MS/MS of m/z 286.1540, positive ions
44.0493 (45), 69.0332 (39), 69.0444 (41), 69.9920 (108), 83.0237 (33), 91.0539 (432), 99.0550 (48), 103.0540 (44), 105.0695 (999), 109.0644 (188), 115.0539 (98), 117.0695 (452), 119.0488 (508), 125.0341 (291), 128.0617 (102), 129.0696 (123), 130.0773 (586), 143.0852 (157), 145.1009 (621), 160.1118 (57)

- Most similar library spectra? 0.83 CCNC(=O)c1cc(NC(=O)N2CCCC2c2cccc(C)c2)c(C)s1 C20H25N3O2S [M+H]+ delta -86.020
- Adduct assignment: [M+H]+
- Candidate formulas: C9H16FN9O (+1.9 ppm), C16H19N3O2 (-3.5 ppm), C7H21FN7O2P (-3.9 ppm), C10H24ClN3O4 (+4.2 ppm), C8H21ClFN7O (-4.5 ppm); 11 CHNOPSFCl formulas within 5 ppm
- Molecular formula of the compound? C16H19N3O2
- Precursor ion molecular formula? C16H20N3O2+
- Main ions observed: 145.1009 C11H13+, 130.0773 C10H10+, 117.0695 C9H9+, 105.0695 C8H9+, 91.0539 C7H7+
- Substructure-indicative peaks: 91.0539 = benzyl/tropylium
- Structure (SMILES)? Cc1cc(NC(=O)N2CCC(c3ccccc3C)C2)no1
- Which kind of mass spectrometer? Orbitrap ID-X
- CE: 60% (normalized)
